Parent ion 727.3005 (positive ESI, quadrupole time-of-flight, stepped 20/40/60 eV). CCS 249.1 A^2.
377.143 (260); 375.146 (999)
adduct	[2M+Na]+
formula	C18H25ClN2O3
